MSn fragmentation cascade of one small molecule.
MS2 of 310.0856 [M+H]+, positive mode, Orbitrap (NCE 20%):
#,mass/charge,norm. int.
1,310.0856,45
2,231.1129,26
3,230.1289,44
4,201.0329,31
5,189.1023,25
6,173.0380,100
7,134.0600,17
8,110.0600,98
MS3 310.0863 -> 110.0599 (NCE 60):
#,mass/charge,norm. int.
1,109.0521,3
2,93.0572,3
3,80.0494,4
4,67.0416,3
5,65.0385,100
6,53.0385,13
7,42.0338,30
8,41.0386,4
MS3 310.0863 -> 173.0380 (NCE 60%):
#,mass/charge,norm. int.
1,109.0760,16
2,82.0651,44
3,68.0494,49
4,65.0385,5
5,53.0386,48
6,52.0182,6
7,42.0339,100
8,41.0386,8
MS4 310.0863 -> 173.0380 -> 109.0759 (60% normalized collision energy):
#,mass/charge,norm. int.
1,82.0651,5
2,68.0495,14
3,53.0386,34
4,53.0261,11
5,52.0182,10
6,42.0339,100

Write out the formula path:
C13H16N3O4S+ -(C7H8N2O3S)-> C6H8NO+
C13H16N3O4S+ -(C7H7NO2)-> C6H9N2O2S+ -(O2S)-> C6H9N2+
1. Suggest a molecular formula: C13H15N3O4S
2. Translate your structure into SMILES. CC1=NS(=O)(=O)NC(C)=C1CC(=O)Nc1cccc(O)c1
